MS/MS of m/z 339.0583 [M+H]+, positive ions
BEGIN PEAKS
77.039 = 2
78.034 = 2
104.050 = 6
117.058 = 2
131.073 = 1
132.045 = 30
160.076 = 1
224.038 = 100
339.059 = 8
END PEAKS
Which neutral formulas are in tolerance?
C13H14N4O3S2 (+0.9 ppm), C13H17ClFO5P (+7.1 ppm), C16H16FO3PS (-9.3 ppm); 126 CHNOPSFCl formulas within 10 ppm
What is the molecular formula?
C13H14N4O3S2
Proposed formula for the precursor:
C13H15N4O3S2+
Compound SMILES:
Cc1nnc(NC(=O)c2ccc(N3CCCS3(=O)=O)cc2)s1
MS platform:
Bruker timsTOF Pro 2
CE:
stepped 20/40/60 eV
CCS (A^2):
182.1
